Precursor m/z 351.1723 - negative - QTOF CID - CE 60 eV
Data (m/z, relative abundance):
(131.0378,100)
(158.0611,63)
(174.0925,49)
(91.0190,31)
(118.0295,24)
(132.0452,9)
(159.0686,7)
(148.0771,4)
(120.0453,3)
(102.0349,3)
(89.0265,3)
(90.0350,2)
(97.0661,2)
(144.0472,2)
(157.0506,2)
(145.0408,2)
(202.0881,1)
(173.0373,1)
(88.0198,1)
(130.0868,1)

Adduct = [M-H]-
Neutral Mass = 352.1798
Precursor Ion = C18H24FN2O4-
Fragments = 174.0925 C11H12NO-; 158.0611 C10H8NO-; 132.0452 C8H6NO-; 131.0378 C8H5NO-; 118.0295 C7H4NO-
Formula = C18H25FN2O4
Rdbe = 7
Groups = carboxylic acid, amide, benzene ring, aryl fluoride
Name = (2S,3S)-2-{[3-fluoro-4-(3-methylbutanamido)phenyl]formamido}-3-methylpentanoic acid
Smiles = CCC(C)C(NC(=O)c1ccc(NC(=O)CC(C)C)c(F)c1)C(=O)O
